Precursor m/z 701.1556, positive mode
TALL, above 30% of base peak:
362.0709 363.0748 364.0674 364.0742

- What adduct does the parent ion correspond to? [2M+Na]+
- MolecularFormula: C16H22BrNO2
- Instrument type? Bruker timsTOF Pro 2
- CE: 20 eV
- CCS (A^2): 238.3
